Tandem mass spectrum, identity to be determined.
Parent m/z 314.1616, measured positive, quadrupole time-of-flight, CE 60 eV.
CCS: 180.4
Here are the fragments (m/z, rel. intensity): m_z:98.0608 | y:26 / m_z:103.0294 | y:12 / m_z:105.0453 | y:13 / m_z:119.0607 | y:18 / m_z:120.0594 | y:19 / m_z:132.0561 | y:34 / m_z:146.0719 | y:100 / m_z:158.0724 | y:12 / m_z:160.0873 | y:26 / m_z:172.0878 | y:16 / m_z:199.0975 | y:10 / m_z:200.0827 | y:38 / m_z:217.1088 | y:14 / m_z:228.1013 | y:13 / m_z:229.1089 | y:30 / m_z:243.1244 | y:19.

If [M+H]+ is correct, the neutral compound is 314.1616 - 1.0073 = 313.1543 Da.
Searched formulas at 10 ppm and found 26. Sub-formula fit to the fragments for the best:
C16H19N5O2 +1.4 ppm, 95%
C14H24N3O3P -3.8 ppm, 76%
C14H18F3N5 +9.2 ppm, 86%
Peak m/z 98.0608 is consistent with C5H8NO+, a subformula of C16H19N5O2 but not of C14H18F3N5.
The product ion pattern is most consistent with C16H19N5O2 (mass error +1.4 ppm, RDBE 10).
Annotated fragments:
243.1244 C13H15N4O+, loss of C3H5NO
229.1089 C12H13N4O+, loss of C4H7NO
200.0827 C11H10N3O+, loss of C5H10N2O
160.0873 C9H10N3+, loss of C7H10N2O2
146.0719 C8H8N3+, loss of C8H12N2O2
132.0561 C7H6N3+, loss of C9H14N2O2
98.0608 C5H8NO+, loss of C11H12N4O
Substructures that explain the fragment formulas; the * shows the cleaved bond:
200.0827 *c1ccc(-c2nc(CC)cc(=O)[nH]2)cn1
98.0608 *CCN(C)C(=O)C*
Spectrum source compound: C1(=O)CN(c2ccc(-c3nc(CC)cc(=O)[nH]3)cn2)CCN1C, C16H19N5O2.
